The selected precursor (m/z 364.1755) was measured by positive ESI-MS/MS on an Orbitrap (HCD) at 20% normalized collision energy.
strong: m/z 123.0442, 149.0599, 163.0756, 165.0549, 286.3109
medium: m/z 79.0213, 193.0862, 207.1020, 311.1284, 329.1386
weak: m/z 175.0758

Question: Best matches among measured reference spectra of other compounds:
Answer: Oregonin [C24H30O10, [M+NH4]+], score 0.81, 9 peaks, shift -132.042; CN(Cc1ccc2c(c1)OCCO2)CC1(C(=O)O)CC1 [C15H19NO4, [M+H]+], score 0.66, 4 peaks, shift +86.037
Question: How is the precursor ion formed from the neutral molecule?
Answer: [M+NH4]+
Question: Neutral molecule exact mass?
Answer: 346.1416
Question: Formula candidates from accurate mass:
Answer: C19H22O6 (+0.1 ppm), C9H20F2N6O6 (+1.3 ppm), C15H26F4S2 (+1.4 ppm); 37 CHNOPSFCl formulas within 5 ppm
Question: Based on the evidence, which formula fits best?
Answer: C19H22O6
Question: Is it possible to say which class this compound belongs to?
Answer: Diarylheptanoids / Linear diarylheptanoids
Question: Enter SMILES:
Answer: O=C(CCc1ccc(O)c(O)c1)CCC(O)Cc1ccc(O)c(O)c1
